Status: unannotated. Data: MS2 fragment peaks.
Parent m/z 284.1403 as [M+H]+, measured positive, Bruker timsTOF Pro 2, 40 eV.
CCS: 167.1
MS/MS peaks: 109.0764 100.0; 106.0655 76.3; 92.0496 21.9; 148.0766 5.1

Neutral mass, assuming [M+H]+: 284.1403 - 1.0073 = 283.1330 Da.
20 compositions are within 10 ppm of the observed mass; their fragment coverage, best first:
C9H17N9S +0.9 ppm, 100%
C16H17N3O2 +3.3 ppm, 100%
C11H18ClN7 +6.4 ppm, 100%
C11H15F2N7 -9.5 ppm, 100%
Coverage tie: C16H17N3O2 and C9H17N9S. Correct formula C16H17N3O2, mass error +3.3 ppm, RDBE 10.
Given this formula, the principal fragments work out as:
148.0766 C9H10NO+, loss of C7H8N2O
109.0764 C6H9N2+, loss of C10H9NO2
106.0655 C7H8N+, loss of C9H10N2O2
92.0496 C6H6N+, loss of C10H12N2O2
Everything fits CC(=O)Nc1ccc(CC(=O)Nc2cc(C)ccn2)cc1, a C16H17N3O2 molecule.
